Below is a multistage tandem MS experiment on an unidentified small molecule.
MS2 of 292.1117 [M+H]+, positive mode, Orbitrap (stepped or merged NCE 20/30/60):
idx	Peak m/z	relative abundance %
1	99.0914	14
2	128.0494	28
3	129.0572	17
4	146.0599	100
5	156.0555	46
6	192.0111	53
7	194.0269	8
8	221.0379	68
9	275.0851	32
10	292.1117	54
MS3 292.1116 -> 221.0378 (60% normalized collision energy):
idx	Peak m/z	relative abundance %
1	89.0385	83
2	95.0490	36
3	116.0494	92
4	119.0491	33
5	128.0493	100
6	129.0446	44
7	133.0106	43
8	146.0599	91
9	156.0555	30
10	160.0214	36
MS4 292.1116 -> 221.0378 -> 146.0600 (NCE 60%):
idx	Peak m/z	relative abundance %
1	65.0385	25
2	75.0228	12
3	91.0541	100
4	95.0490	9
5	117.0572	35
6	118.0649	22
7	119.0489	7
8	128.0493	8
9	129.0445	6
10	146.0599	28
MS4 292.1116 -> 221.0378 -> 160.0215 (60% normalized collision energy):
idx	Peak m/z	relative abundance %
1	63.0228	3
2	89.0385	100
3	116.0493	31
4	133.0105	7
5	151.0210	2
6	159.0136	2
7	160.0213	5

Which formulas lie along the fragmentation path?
C14H18N3O2S+ -(C4H9N)-> C10H9N2O2S+ -(CH3NO2)-> C9H6NS+
1. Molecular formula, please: C14H17N3O2S
2. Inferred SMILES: NC1CCN(S(=O)(=O)c2cccc3cnccc23)CC1
